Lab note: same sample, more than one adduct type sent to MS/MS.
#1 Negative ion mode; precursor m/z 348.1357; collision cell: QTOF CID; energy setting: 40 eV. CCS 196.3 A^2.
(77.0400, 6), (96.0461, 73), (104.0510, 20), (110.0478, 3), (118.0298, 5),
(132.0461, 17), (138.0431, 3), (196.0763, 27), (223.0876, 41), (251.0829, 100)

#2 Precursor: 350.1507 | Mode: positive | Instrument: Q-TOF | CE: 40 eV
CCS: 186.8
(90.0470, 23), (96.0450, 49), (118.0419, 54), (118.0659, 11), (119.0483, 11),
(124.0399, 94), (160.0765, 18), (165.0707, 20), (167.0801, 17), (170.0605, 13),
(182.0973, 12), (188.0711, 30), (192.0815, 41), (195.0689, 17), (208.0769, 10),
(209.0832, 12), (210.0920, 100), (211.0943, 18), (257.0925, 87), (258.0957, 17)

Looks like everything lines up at 349.1430 from 348.1357 as [M-H]-, 349.1434 from 350.1507 as [M+H]+ neutral.
Proposed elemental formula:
C20H19N3O3
Assign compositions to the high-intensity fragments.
from the [M-H]- precursor, 251.0829 C15H11N2O2-, 223.0876 C14H11N2O-, 196.0763 C13H10NO-, 104.0510 C7H6N-, 96.0461 C5H6NO-
Give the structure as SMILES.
Cc1nc(C)c(C(=O)NCc2cccc(C(=O)Nc3ccccc3)c2)o1
